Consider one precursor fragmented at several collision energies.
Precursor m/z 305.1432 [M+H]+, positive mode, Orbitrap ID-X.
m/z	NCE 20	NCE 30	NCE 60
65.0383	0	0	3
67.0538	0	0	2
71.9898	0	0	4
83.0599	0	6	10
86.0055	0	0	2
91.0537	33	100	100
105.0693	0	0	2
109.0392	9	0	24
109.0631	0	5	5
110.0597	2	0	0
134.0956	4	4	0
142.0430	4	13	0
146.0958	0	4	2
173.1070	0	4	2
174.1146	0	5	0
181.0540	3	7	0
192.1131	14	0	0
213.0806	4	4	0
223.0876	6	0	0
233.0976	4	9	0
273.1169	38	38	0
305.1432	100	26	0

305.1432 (C15H21N4OS+) is most intense at low collision energy but is overtaken by 91.0537 (C7H7+) at high collision energy.
Question: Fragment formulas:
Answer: 273.1169 C14H17N4S+; 142.0430 C5H8N3S+; 91.0537 C7H7+; 83.0599 C4H7N2+
Question: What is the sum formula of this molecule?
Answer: C15H20N4OS
Question: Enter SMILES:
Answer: COCc1nsc(N2CCN(Cc3ccccc3)CC2)n1
Question: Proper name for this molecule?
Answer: 1-benzyl-4-[3-(methoxymethyl)-1,2,4-thiadiazol-5-yl]piperazine
